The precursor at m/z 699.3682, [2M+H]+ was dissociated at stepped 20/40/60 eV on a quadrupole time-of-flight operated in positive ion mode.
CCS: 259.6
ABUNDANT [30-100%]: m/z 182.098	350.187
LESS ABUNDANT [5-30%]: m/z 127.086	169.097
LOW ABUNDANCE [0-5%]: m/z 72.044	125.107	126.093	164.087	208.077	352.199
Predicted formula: C18H24FN3O3. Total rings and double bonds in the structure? 8. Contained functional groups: amide, urea, benzene ring, piperidine, morpholine, aryl fluoride. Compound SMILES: CC(=O)N1CCC(NC(=O)N2CCOC(c3ccccc3F)C2)CC1. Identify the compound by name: N-(1-acetylpiperidin-4-yl)-2-(2-fluorophenyl)morpholine-4-carboxamide.
